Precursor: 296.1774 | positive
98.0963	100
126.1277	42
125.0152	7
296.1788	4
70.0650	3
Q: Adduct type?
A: [M+H]+
Q: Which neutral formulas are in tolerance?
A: C8H22FN9S (-0.6 ppm), C17H26ClNO (-0.6 ppm), C13H27FNO3P (-3.8 ppm), C14H27ClFNO2 (-4.4 ppm); 8 CHNOPSFCl formulas within 5 ppm
Q: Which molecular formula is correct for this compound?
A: C17H26ClNO
Q: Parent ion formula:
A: C17H27ClNO+
Q: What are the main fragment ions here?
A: 126.1277 C8H16N+; 125.0152 C7H6Cl+; 98.0963 C6H12N+
Q: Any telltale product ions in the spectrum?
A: 125.0152 = chlorobenzyl
Q: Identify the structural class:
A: Benzene and substituted derivatives / Halobenzenes
Q: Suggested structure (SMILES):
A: Clc1ccc(CCCOCCCN2CCCCC2)cc1
Q: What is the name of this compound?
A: Pitolisant
Q: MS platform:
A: Orbitrap ID-X
Q: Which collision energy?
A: NCE 45%
